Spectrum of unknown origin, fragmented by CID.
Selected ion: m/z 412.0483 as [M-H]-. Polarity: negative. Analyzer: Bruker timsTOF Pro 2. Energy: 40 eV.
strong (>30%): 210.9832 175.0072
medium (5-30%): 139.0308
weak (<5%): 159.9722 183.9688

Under [M-H]-, neutral M equals 412.0483 + 1.0073 = 413.0556 Da.
234 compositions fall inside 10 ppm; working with C18H13Cl2N7O (-0.7 ppm; RDBE 15).
Assigned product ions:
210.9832 C9H5Cl2N2-, loss of C9H7N5O
175.0072 C9H4ClN2-, loss of C9H8ClN5O
139.0308 C9H3N2-, loss of C9H9Cl2N5O
Structural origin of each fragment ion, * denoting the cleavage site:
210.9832 *c1ccn(-c2ccc(Cl)cc2Cl)n1
Our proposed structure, C(=O)(NC(c1ccccc1)c1nn[nH]n1)c1ccn(-c2ccc(Cl)cc2Cl)n1, matches the formula C18H13Cl2N7O.
